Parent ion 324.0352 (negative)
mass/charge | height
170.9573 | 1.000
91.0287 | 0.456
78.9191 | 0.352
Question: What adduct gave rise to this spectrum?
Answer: [M-H]-
Question: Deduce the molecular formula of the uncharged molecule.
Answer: C13H16BrN3O2
Question: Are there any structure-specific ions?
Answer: 78.9191 = bromide
Question: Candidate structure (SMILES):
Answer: CC1(C)OCC2CC21NC(=O)Nc1ccncc1Br
Question: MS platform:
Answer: Bruker timsTOF Pro 2
Question: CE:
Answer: 40 eV
Question: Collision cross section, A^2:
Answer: 186.5
